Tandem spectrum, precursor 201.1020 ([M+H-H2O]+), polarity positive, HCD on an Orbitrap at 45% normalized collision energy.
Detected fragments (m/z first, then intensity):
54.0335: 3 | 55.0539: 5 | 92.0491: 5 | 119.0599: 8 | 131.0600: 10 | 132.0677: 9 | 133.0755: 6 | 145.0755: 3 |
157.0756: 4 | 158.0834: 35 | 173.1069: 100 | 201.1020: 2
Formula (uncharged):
C12H14N2O2
Connectivity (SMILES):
CC(C)(Cc1nc2ccccc2[nH]1)C(=O)O
